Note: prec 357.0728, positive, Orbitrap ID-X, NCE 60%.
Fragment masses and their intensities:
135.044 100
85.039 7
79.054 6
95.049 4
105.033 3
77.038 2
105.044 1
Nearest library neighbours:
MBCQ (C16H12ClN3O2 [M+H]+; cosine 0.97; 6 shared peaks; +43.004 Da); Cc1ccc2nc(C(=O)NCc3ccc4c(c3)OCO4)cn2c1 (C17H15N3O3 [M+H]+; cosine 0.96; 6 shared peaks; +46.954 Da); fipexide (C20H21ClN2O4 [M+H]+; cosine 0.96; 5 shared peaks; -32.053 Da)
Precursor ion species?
[M+H]+
Chemical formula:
C18H16N2O2S2
Assign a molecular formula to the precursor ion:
C18H17N2O2S2+
Product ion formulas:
135.044 C8H7O2+, 105.033 C7H5O+, 95.049 C6H7O+, 79.054 C6H7+
Q: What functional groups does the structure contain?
thioether, benzene ring, thiophene, pyrimidine
Structure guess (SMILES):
c1nc(SCc2ccc3c(c2)OCO3)c2c3c(sc2n1)CCCC3
